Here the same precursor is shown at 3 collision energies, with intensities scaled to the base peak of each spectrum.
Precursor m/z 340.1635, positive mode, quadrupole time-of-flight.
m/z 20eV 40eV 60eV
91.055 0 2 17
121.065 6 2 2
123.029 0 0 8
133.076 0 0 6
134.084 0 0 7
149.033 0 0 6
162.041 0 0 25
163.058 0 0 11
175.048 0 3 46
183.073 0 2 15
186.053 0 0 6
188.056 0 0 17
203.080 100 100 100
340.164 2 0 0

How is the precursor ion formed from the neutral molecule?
[M+H]+
What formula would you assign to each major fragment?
203.080 C9H10F3N2+, 188.056 C8H7F3N2+, 183.073 C9H9F2N2+, 175.048 C7H6F3N2+, 162.041 C6H5F3N2+, 91.055 C7H7+
Give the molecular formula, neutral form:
C17H20F3N3O
Assigned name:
[(2-methoxyphenyl)methyl]({[2-(trifluoromethyl)-5H,6H,7H,8H-imidazo[1,2-a]pyridin-3-yl]methyl})amine
Write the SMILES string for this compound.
COc1ccccc1CNCc1c(C(F)(F)F)nc2n1CCCC2
